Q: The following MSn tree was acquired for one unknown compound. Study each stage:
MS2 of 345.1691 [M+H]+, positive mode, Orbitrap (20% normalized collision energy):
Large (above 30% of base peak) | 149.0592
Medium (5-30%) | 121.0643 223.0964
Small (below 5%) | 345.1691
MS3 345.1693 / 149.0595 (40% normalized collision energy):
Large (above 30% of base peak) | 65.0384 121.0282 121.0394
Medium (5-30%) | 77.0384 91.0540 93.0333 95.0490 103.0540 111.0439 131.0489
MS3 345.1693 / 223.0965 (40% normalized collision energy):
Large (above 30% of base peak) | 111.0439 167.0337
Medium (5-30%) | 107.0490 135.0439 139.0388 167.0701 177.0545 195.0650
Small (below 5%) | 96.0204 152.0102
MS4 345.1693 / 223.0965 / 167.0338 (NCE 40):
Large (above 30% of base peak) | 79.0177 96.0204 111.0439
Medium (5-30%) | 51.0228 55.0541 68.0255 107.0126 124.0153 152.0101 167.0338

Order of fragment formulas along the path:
C20H25O5+, minus C11H16O3 gives C9H9O2+
C20H25O5+, minus C8H10O gives C12H15O4+, minus C4H8 gives C8H7O4+
- Provide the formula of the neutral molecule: C20H24O5
- Please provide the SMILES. CCOc1cc(C(=O)c2ccccc2OCC)c(OCC)cc1OC
